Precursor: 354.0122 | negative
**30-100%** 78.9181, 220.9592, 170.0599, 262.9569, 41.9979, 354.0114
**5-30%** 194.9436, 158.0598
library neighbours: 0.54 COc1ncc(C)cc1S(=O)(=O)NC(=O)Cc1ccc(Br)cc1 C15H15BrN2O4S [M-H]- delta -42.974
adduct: [M-H]-
formula: C18H14BrNO2
fragments: 220.9592 C10H6BrO-; 170.0599 C11H8NO-; 78.9181 Br-
diagnostic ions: 78.9181 = bromide, 41.9979 = cyanate
groups: amide; benzene ring; aryl bromide
smiles: O=C(NCc1ccccc1)C1=Cc2cc(Br)ccc2OC=C1
instrument: Orbitrap ID-X
collision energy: NCE 30
